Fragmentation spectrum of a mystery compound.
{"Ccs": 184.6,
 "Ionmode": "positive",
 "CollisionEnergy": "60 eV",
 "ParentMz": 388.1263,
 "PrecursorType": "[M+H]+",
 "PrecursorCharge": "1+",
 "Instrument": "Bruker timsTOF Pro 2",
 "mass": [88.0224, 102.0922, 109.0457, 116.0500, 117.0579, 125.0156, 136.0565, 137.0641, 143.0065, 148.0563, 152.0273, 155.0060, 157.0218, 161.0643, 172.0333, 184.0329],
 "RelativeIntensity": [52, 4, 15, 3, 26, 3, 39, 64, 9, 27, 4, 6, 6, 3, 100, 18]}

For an [M+H]+ ion, the uncharged species has mass 388.1263 - 1.0073 = 387.1190 Da.
Of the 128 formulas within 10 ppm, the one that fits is C17H23ClFN3O2S (+1.7 ppm, RDBE 7).
Proposed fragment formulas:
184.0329 C9H8ClFN+, loss of C8H16N2O2S
155.0060 C8H5ClF+, loss of C9H19N3O2S
148.0563 C9H7FN+, loss of C8H17ClN2O2S
143.0065 C7H5ClF+, loss of C10H19N3O2S
136.0565 C8H7FN+, loss of C9H17ClN2O2S
109.0457 C7H6F+, loss of C10H18ClN3O2S; fluorobenzyl
88.0224 C3H6NS+, loss of C14H18ClFN2O2
Product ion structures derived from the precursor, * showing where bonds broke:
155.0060 *CC(*)c1c(F)cccc1Cl
143.0065 *C(*)c1c(F)cccc1Cl
88.0224 *C1CSCN1
Output: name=N-[2-(2-chloro-6-fluorophenyl)-2-(2-methylmorpholin-4-yl)ethyl]-1,3-thiazolidine-4-carboxamide; formula=C17H23ClFN3O2S; smiles=CC1CN(C(CNC(=O)C2CSCN2)c2c(F)cccc2Cl)CCO1
